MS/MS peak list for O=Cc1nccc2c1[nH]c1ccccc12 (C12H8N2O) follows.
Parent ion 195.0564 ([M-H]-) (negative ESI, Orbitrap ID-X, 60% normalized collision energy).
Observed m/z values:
strong (>30%): 167.0606
medium (5-30%): 140.0498
weak (<5%): 116.0506
